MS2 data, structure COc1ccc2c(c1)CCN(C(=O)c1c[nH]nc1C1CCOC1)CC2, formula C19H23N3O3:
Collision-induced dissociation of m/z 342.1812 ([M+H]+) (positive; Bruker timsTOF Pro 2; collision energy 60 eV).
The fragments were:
149.0965 ... 100 <C10H13O+>
119.0606 ... 82 <C7H7N2+>
92.0497 ... 81 <C6H6N+>
91.0545 ... 31 <C7H7+>
109.0397 ... 21 <C5H5N2O+>
81.0444 ... 20 <C4H5N2+>
135.0553 ... 19 <C7H7N2O+>
178.1229 ... 17 <C11H16NO+>
Ion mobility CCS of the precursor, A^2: 173.8
